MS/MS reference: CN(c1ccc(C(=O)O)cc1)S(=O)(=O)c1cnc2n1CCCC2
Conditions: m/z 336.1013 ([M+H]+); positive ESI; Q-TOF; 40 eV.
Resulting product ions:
187.0543 3
151.0631 12 <C8H9NO2+>
150.0552 3 <C8H8NO2+>
134.0604 6 <C8H8NO+>
122.0842 100 <C7H10N2+>
82.0656 5
